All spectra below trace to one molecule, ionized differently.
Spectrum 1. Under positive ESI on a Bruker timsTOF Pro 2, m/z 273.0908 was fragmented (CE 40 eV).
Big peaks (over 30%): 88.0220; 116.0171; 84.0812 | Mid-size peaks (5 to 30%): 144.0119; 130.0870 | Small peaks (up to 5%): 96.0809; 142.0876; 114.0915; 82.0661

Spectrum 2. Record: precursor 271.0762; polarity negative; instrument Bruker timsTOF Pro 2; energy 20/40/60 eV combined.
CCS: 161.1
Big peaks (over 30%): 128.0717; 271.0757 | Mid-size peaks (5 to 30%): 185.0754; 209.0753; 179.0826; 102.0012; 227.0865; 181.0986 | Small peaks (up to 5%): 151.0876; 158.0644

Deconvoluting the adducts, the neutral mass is 272.0835 from 273.0908 as [M+H]+, 272.0835 from 271.0762 as [M-H]-.
- Formula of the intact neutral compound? C11H16N2O4S
- Key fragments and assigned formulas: from the [M+H]+ precursor, 144.0119 C5H6NO2S+, 130.0870 C6H12NO2+, 116.0171 C4H6NOS+, 88.0220 C3H6NS+, 84.0812 C5H10N+
- Enter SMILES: CC1(C(=O)O)CCCN1C(=O)CN1CSCC1=O
- Compound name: 2-methyl-1-[2-(4-oxo-1,3-thiazolidin-3-yl)acetyl]pyrrolidine-2-carboxylic acid
